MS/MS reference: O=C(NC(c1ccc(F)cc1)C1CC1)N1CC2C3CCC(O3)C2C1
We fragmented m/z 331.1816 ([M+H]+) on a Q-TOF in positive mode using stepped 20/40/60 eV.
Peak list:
strong (>30%): 149.0768 [C10H10F+] 109.0452 [C7H6F+] 140.1076 [C8H14NO+]
medium (5-30%): 331.1818 [C19H24FN2O2+] 166.0870 [C9H12NO2+] 134.0530 [C9H7F+] 129.0700 [C10H9+] 95.0859 [C7H11+] 79.0543 [C6H7+] 147.0606 [C10H8F+] 122.0967 [C8H12N+]
weak (<5%): 128.0620 [C10H8+]
